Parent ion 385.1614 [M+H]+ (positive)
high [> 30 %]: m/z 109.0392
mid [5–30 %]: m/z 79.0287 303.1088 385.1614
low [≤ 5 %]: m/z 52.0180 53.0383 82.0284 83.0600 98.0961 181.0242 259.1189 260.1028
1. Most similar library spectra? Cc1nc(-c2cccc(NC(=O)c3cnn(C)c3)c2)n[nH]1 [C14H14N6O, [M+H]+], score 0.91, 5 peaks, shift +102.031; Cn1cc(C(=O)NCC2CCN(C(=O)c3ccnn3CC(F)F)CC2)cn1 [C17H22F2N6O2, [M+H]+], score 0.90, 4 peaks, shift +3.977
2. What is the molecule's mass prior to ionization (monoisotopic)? 384.1546
3. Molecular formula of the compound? C18H20N6O4
4. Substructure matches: amide; piperidine; pyrazole
5. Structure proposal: Cn1cc(C(=O)NCC2CCN(C(=O)c3ncoc3-c3ccon3)CC2)cn1
6. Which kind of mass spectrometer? Orbitrap ID-X
7. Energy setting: NCE 20/30/60 merged
